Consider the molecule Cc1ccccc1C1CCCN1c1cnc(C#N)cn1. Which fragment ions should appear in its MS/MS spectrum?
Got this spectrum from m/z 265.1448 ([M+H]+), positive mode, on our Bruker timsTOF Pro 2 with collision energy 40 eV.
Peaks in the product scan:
STRONG (30-100%): 173.083 [C9H9N4+] 145.102 [C11H13+] 133.052 [C6H5N4+] 130.078 [C10H10+] 117.071 [C9H9+] 105.070 [C8H9+] 104.025 [C5H2N3+]. MEDIUM (5-30%): 158.060 [C8H6N4+] 145.052 [C7H5N4+] 143.087 [C11H11+] 131.036 [C6H3N4+] 129.071 [C10H9+] 128.063 [C10H8+] 115.055 [C9H7+] 106.041 [C5H4N3+] 91.055 [C7H7+].
